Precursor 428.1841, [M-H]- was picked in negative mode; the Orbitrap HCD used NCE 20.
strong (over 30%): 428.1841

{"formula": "C23H23N7O2", "smiles": "C1Oc2ccc(Nc3nc(N4CCN(C)CC4)nc4c3cnn4-c3ccccc3)cc2O1"}
